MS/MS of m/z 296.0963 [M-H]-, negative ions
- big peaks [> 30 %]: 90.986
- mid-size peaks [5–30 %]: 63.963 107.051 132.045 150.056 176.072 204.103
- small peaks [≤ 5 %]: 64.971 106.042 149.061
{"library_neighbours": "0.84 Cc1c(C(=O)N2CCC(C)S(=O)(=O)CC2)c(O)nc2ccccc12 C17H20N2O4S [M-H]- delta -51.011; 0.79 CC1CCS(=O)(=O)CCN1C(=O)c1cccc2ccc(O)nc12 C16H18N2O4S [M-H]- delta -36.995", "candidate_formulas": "C14H19NO4S (+0.3 ppm), C7H16F5N5S (-3.6 ppm), C10H18F2N3O3P (-6.1 ppm), C11H21Cl2N3O2 (+8.4 ppm); 32 CHNOPSFCl formulas within 10 ppm", "formula": "C14H19NO4S", "fragments": "204.103 C12H14NO2-; 176.072 C10H10NO2-; 150.056 C8H8NO2-; 132.045 C8H6NO-; 107.051 C7H7O-; 90.986 C2H3O2S-; 64.971 HO2S-; 63.963 O2S-", "smiles": "Cc1ccc(O)c(C(=O)N2CCC(C)S(=O)(=O)CC2)c1", "instrument": "Bruker timsTOF Pro 2", "collision_energy": "40 eV", "ccs": "166.8"}
